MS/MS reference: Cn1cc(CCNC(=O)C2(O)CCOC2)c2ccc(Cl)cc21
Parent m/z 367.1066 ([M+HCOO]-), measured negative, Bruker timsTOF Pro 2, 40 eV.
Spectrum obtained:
strong (>30%): 130.0509
medium (5-30%): 85.0287 321.1036
weak (<5%): 321.0952
CCS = 196.9
